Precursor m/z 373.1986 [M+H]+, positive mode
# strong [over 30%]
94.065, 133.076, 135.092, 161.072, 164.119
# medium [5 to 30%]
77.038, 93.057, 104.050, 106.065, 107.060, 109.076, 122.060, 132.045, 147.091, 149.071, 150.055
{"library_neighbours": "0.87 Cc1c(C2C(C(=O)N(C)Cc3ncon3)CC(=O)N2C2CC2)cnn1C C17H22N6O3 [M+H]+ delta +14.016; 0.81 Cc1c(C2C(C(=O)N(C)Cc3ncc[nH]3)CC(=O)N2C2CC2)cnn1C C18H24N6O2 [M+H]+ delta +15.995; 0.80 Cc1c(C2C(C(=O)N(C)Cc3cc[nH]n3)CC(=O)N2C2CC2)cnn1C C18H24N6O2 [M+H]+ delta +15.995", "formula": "C18H24N6O3", "fragments": "164.119 C9H14N3+, 161.072 C9H9N2O+, 135.092 C8H11N2+, 133.076 C8H9N2+, 94.065 C6H8N+", "smiles": "CCc1nnc(CNC(=O)C2CC(=O)N(C3CC3)C2c2cnn(C)c2C)o1", "instrument": "Bruker timsTOF Pro 2", "collision_energy": "60 eV", "ccs": "187.8"}
